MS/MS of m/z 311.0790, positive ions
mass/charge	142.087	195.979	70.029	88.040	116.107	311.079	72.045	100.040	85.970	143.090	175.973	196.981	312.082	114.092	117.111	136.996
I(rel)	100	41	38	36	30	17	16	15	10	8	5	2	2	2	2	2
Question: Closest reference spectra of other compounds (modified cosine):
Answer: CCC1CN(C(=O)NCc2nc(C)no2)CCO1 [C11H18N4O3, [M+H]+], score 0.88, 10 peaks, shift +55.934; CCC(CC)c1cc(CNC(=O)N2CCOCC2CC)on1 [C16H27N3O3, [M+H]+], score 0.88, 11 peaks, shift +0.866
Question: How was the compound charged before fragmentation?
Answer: [M+H]+
Question: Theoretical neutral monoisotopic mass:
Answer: 310.0711
Question: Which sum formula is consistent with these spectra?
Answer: C10H13F3N4O2S
Question: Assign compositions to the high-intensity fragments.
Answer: 195.979 C4HF3N3OS+; 142.087 C7H12NO2+; 70.029 C3H4NO+
Question: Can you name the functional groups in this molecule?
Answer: urea, morpholine, trifluoromethyl
Question: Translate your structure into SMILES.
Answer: CCC1COCCN1C(=O)Nc1nnc(C(F)(F)F)s1
Question: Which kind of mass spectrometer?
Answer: Bruker timsTOF Pro 2
Question: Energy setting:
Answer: stepped 20/40/60 eV
